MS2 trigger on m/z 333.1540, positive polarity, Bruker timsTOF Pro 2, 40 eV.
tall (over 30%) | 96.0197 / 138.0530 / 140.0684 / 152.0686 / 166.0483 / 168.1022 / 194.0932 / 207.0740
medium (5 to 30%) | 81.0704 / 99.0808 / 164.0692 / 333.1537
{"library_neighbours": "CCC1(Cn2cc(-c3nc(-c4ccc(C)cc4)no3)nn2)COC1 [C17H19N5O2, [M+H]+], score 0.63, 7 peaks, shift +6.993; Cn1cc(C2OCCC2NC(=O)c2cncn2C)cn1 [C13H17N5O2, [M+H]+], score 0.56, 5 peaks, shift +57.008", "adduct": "[M+H]+", "candidate_formulas": "C14H19F3N4O2 (+2.1 ppm), C14H28ClF2O2P (-4.9 ppm), C10H26FN4O3PS (+6.0 ppm); 50 CHNOPSFCl formulas within 10 ppm", "formula": "C14H19F3N4O2", "fragments": "194.0932 C9H12N3O2+; 166.0483 C6H7F3NO+; 140.0684 C5H9F3N+; 138.0530 C5H7F3N+; 99.0808 C6H11O+; 96.0197 C3H2N3O+; 81.0704 C6H9+", "smiles": "CCC1(Cn2cc(C(=O)N3CCCC3C(F)(F)F)nn2)COC1", "name": "1-[(3-ethyloxetan-3-yl)methyl]-4-[2-(trifluoromethyl)pyrrolidine-1-carbonyl]-1H-1,2,3-triazole"}
